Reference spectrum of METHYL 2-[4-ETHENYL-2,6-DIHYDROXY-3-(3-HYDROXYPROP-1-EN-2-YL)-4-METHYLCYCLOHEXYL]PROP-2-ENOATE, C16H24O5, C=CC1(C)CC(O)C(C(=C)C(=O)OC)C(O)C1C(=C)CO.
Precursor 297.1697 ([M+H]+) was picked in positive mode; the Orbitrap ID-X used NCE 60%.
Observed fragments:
91.054/100,
105.070/89,
153.070/63,
79.054/53,
128.062/43,
142.078/42,
168.093/40,
129.070/40,
141.070/36,
155.085/33,
117.070/32,
115.054/32
